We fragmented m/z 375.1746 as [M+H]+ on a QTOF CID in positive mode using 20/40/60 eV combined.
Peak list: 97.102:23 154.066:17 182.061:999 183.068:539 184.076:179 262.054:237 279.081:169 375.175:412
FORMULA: C20H26N2O3S
NAME: (1-cyclopentylethyl)({[2-(3-methanesulfonylphenoxy)pyridin-3-yl]methyl})amine
SMILES: CC(NCc1cccnc1Oc1cccc(S(C)(=O)=O)c1)C1CCCC1
